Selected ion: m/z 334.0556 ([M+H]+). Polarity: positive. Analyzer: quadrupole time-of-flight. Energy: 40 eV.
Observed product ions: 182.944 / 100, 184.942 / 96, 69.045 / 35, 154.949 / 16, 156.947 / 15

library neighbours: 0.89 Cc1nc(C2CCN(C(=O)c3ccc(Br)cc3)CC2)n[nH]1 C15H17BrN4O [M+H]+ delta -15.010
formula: C15H16BrN3O
smiles: C1CC(NC(=O)c2ccc(Br)cc2)C(n2ccnc2)C1
